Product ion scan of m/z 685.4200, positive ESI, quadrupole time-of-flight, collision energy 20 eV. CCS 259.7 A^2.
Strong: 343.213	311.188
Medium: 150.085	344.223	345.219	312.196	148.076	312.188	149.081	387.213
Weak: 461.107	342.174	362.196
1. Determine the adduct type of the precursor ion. [2M+H]+
2. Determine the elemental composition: C19H26N4O2
3. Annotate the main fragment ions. 343.213 C19H27N4O2+, 311.188 C18H23N4O+, 148.076 C9H10NO+
4. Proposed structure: Cc1cc(CN2CCCN(C(=O)c3ccc(N(C)C)cc3)CC2)no1
5. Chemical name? N,N-dimethyl-4-{4-[(5-methyl-1,2-oxazol-3-yl)methyl]-1,4-diazepane-1-carbonyl}aniline
